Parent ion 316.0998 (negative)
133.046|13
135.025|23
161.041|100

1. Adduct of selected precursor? [M-H]-
2. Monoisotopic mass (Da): 317.1063
3. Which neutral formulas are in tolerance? C17H16FNO4 (+2.3 ppm), C7H15ClF3N9 (-6.4 ppm), C8H15F4N7S (+7.9 ppm), C14H16N5O2P (+9.2 ppm), C11H21ClFNO6 (+9.2 ppm); 52 CHNOPSFCl formulas within 10 ppm
4. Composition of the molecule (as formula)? C17H16FNO4
5. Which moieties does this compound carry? carboxylic acid, amide, benzene ring, piperidine, furan, aryl fluoride
6. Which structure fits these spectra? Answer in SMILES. O=C(O)C1CCCN(C(=O)c2occc2-c2ccc(F)cc2)C1
7. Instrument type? Bruker timsTOF Pro 2
8. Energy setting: 40 eV
9. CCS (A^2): 172.9
